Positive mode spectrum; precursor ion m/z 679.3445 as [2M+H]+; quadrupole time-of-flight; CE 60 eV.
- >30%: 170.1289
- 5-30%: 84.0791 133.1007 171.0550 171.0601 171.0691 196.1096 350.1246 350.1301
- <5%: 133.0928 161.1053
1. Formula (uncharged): C18H21N5O2
2. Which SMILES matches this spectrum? c1(C(=O)N2CCCC(N3CCNC3=O)C2)c[nH]nc1-c1ccccc1
